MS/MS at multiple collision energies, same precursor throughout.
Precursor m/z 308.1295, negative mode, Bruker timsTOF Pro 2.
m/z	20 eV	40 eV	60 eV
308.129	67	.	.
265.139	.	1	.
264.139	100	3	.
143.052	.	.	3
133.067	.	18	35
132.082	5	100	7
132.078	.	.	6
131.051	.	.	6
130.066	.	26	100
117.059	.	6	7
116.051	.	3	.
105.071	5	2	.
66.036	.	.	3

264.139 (C18H18NO-) dominates at low energy and 130.066 (C9H8N-) at high energy.
1. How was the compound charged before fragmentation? [M-H]-
2. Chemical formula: C19H19NO3
3. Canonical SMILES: CC(C(=O)N1CCc2c(cccc2C(=O)O)C1)c1ccccc1
